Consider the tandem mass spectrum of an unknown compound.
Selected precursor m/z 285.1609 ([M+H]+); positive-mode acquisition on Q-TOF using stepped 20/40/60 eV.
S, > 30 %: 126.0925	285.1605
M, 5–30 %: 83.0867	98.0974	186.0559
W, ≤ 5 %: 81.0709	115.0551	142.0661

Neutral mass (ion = [M+H]+): 285.1609 - 1.0073 = 284.1536 Da.
For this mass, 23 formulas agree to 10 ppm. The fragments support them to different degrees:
C8H22FN6O2P +3.6 ppm, 100%
C17H20N2O2 +4.0 ppm, 100%
C7H18F2N8O2 +5.4 ppm, 100%
C12H20F4N2O +8.6 ppm, 96%
C10H17FN8O +9.5 ppm, 98%
Candidate C17H20N2O2 preferred (+4.0 ppm, RDBE 9); candidates such as C7H18F2N8O2 achieve the same coverage only with more heteroatom kinds.
Formulas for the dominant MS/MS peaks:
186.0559 C11H8NO2+, loss of C6H13N
142.0661 C10H8N+, loss of C7H13NO2
126.0925 C7H12NO+, loss of C10H9NO
98.0974 C6H12N+, loss of C11H9NO2
83.0867 C6H11+, loss of C11H10N2O2
Pieces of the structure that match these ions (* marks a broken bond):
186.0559 *C(=O)Oc1cccc2ccc(C)nc12
142.0661 *c1cccc2ccc(C)nc12
126.0925 *C(=O)N1CCCCCC1
98.0974 *N1CCCCCC1
Compound: Cc1ccc2cccc(OC(=O)N3CCCCCC3)c2n1; Formula: C17H20N2O2
